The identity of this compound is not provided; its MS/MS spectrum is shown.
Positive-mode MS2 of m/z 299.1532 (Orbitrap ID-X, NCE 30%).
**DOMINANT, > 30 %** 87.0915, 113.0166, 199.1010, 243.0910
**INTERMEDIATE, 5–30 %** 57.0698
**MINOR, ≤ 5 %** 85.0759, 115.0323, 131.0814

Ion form [M+H]+; neutral M computed as 299.1532 - 1.0073 = 298.1459.
Neutral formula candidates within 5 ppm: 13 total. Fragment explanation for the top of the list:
C12H24ClFN2O3 -0.1 ppm, 99%
C11H24FN2O4P +0.5 ppm, 100%
C13H22N4O2S -1.4 ppm, 100%
C13H28ClO3P -1.8 ppm, 51%
C10H20F2N4O4 +2.2 ppm, 50%
Candidate C13H22N4O2S preferred (-1.4 ppm, RDBE 5); candidates such as C11H24FN2O4P achieve the same coverage only with more heteroatom kinds.
So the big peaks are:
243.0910 C9H15N4O2S+, loss of butene (C4H8)
199.1010 C8H15N4S+, loss of C5H8O2 (Boc group as isobutene + CO2)
113.0166 C4H5N2S+, loss of C9H18N2O2
87.0915 C4H11N2+, loss of C9H12N2O2S
57.0698 C4H9+, loss of C9H14N4O2S; butyl cation
Record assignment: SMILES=CC(C)(C)OC(=O)N1CCN(Cc2csc(N)n2)CC1; formula=C13H22N4O2S
